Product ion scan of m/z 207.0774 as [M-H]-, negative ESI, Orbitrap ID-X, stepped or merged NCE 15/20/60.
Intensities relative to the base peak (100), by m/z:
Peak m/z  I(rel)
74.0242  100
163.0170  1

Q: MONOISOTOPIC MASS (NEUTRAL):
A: 208.0848
Q: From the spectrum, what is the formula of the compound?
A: C10H12N2O3
Q: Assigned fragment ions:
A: 74.0242 C2H4NO2-
Q: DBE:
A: 6
Q: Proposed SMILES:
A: Cc1cccc(NC(=O)NCC(=O)O)c1
